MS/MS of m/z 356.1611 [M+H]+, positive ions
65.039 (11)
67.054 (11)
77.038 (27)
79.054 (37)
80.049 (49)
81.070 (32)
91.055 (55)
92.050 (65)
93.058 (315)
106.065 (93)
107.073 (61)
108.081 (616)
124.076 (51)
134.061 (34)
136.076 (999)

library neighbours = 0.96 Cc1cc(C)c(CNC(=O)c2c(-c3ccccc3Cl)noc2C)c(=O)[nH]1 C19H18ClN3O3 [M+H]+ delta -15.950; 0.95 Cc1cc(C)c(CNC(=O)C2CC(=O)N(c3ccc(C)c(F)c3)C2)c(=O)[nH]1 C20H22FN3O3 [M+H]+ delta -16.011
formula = C19H21N3O4
diagnostic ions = 77.038 = phenyl
smiles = CC(=O)N1CC(C(=O)NCc2c(C)cc(C)[nH]c2=O)Oc2ccccc21
instrument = Bruker timsTOF Pro 2
collision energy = 60 eV
ccs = 169.7
